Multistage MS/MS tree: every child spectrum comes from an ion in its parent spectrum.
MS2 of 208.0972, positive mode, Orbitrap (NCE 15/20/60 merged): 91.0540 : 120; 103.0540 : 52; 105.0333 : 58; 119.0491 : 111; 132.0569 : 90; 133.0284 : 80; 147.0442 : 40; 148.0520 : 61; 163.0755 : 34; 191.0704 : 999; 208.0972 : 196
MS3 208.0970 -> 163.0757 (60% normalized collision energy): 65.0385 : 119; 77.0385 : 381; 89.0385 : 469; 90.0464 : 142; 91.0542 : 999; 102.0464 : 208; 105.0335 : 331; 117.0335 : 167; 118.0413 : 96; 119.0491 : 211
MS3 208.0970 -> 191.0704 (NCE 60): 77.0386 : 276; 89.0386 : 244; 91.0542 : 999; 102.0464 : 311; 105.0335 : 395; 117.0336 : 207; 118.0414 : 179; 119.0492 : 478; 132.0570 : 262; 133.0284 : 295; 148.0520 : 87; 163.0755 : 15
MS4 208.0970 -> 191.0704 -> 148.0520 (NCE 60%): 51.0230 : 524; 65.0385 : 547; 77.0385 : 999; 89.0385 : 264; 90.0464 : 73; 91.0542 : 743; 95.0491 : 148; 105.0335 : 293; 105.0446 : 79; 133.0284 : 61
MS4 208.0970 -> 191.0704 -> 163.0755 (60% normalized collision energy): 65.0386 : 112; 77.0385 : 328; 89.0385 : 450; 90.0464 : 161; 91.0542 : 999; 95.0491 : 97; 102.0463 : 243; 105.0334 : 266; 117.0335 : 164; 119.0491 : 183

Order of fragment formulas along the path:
C11H14NO3+ -(CH3NO)-> C10H11O2+
C11H14NO3+ -(H3N)-> C11H11O3+ -(C2H3O)-> C9H8O2+
C11H14NO3+ -(H3N)-> C11H11O3+ -(CO)-> C10H11O2+
Give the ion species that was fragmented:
[M+H]+
Which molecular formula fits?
C11H13NO3
Which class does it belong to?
Cinnamic acid amides
Predicted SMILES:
c1c(C=CC(N)=O)ccc(OC)c1OC
Name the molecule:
3,4-Dimethoxycinnamamide
